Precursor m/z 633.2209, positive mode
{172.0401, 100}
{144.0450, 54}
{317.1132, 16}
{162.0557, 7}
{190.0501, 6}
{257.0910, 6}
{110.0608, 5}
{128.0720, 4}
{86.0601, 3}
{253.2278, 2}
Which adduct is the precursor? [2M+H]+
Proposed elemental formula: C16H16N2O5
Q: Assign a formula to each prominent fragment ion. 317.1132 C16H17N2O5+, 172.0401 C10H6NO2+, 144.0450 C9H6NO+
Give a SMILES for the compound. O=C(O)CC1CN(C(=O)c2cc3ccccc3c(=O)[nH]2)CCO1
Instrument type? Bruker timsTOF Pro 2
Energy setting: 60 eV
CCS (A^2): 244.5
